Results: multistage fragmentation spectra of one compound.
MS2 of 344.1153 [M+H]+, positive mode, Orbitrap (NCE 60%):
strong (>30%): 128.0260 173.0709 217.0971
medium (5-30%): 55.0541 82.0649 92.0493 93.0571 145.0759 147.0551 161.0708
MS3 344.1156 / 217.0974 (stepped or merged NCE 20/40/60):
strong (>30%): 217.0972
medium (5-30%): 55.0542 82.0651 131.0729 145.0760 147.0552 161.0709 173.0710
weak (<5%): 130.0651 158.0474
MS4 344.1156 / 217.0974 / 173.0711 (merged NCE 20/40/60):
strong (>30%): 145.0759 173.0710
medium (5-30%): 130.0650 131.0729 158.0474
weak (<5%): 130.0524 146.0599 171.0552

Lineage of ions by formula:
C18H19ClN3O2+, minus C6H6ClN gives C12H13N2O2+, minus C2H4O gives C10H9N2O+
1. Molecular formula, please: C18H18ClN3O2
2. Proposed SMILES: O=C(Nc1cccc(N2CCCCC2=O)c1)Nc1ccccc1Cl
